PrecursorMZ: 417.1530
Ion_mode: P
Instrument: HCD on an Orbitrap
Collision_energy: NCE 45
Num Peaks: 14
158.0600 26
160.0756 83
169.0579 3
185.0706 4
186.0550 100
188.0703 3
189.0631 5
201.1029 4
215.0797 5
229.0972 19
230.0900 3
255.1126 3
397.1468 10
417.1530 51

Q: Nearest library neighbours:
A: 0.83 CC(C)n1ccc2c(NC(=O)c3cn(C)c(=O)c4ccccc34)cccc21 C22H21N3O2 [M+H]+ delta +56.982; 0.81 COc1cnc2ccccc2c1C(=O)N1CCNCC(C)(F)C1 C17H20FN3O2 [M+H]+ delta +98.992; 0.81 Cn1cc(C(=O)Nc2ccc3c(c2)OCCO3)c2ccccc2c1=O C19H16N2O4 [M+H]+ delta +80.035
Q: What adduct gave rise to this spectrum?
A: [M+H]+
Q: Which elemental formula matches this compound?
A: C21H19F3N4O2
Q: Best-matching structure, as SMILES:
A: C1CN(C(=O)c2ccnc3ccc(OC)cc23)CCN1c1ccc(C(F)(F)F)cn1
